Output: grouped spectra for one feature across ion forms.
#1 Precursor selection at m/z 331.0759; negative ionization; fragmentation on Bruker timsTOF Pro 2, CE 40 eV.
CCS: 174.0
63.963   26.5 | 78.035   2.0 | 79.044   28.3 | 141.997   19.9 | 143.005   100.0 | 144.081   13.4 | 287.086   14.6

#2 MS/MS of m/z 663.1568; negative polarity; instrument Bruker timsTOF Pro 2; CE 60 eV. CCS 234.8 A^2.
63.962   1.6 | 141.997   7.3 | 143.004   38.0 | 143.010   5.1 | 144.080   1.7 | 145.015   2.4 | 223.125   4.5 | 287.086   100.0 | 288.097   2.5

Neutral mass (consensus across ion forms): 332.0832 from 331.0759 as [M-H]-; 332.0820 from 663.1568 as [2M-H]-
Formula: C16H16N2O4S
Fragments: from the [2M-H]- precursor, 287.086 C15H15N2O2S-, 141.997 C5H4NO2S-
Smiles: Cn1cc(S(=O)(=O)N2CC3(CC3)c3ccccc32)cc1C(=O)O
